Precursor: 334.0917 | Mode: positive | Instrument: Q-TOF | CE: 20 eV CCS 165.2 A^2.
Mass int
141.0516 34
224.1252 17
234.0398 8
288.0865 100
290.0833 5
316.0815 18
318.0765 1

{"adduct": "[M+H]+", "formula": "C14H17F2NO4S", "precursor_ion": "C14H18F2NO4S+", "smiles": "O=C(O)C1CCCN(S(=O)(=O)CCc2c(F)cccc2F)C1", "name": "1-[2-(2,6-difluorophenyl)ethanesulfonyl]piperidine-3-carboxylic acid"}
